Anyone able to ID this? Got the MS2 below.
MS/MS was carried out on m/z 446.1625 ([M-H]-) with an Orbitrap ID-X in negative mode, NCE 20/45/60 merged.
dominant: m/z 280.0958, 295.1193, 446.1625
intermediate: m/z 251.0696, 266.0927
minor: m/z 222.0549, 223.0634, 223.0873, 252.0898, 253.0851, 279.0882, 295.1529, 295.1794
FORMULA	C24H22FN5O3
GROUPS	methoxy; urea; benzene ring; pyrazole; pyrimidine; aryl fluoride
SMILES	COc1ccc(-c2cc3nc4c(c(=O)n3[nH]2)CN(C(=O)NCc2cccc(F)c2)CC4)cc1
